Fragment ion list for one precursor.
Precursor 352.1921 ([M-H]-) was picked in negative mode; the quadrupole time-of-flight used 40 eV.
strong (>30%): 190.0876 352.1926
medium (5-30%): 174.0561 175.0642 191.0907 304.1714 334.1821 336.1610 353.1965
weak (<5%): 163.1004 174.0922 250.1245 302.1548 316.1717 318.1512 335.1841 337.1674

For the [M-H]- case the neutral comes to 352.1921 + 1.0073 = 353.1994 Da.
Entry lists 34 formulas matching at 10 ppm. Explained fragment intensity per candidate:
C22H27NO3 +0.8 ppm, 84%
C16H28N5O2P +3.7 ppm, 74%
C15H24FN7O2 +5.2 ppm, 69%
C19H31NO3S -8.7 ppm, 68%
Formula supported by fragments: C22H27NO3, +0.8 ppm, RDBE 10.
Annotated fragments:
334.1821 C22H24NO2-, loss of water (H2O)
304.1714 C21H22NO-, loss of CH4O2
190.0876 C11H12NO2-, loss of C11H14O
175.0642 C10H9NO2-, loss of C12H17O
174.0561 C10H8NO2-, loss of C12H18O
Putative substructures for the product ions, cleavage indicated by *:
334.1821 *c1ccc(C(C)(C)C)cc1NC(=O)c1cccc(C2CCCOC2)c1
190.0876 *C(=O)Nc1cc(C(C)(C)C)ccc1O
Output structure CC(C)(C)c1ccc(O)c(NC(=O)c2cccc(C3CCCOC3)c2)c1, formula C22H27NO3.
